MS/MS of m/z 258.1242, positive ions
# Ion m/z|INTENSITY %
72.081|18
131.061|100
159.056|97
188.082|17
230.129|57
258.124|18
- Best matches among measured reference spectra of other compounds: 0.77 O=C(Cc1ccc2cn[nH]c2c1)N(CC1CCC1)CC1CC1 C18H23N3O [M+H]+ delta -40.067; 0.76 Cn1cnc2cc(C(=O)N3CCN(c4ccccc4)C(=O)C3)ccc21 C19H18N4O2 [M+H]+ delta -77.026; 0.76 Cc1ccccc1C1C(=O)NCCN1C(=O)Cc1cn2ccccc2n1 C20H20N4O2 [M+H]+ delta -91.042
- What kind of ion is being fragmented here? [M+H-NH3]+
- Possible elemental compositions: C9H21F3N4S (-1.6 ppm), C14H18N4O2 (+1.8 ppm), C11H22ClF3N2 (+4.1 ppm), C12H23N2O3P (-4.2 ppm), C13H23ClN2O2 (-4.9 ppm); 12 CHNOPSFCl formulas within 10 ppm
- Molecular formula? C14H18N4O2
- Major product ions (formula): 230.129 C13H16N3O+, 188.082 C10H10N3O+, 159.056 C9H7N2O+, 131.061 C8H7N2+, 72.081 C4H10N+
- What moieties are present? amide; pyridine
- Structural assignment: CC(C)(CNC(=O)Cc1c[nH]c2ncccc12)C(N)=O
- Library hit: 2,2-dimethyl-3-(2-{1H-pyrrolo[2,3-b]pyridin-3-yl}acetamido)propanamide
- MS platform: Bruker timsTOF Pro 2
- CE: 20 eV
- Collision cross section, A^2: 159.8
